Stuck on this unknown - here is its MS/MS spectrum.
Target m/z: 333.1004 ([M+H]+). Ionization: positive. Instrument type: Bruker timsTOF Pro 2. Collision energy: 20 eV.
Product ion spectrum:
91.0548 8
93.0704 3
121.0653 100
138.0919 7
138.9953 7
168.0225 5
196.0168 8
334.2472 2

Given [M+H]+, one obtains M = 333.1004 - 1.0073 = 332.0931 Da.
Of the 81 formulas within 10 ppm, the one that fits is C17H17ClN2O3 (+1.1 ppm, RDBE 10).
Fragments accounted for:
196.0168 C9H7ClNO2+, loss of C8H11NO
168.0225 C8H7ClNO+, loss of C9H11NO2
138.9953 C7H4ClO+, loss of C10H14N2O2
138.0919 C8H12NO+, loss of C9H6ClNO2
121.0653 C8H9O+, loss of C9H9ClN2O2
93.0704 C7H9+, loss of C10H9ClN2O3
91.0548 C7H7+, loss of C10H11ClN2O3; benzyl/tropylium
Our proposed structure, COc1ccccc1CNC(=O)CNC(=O)c1ccccc1Cl, matches the formula C17H17ClN2O3.
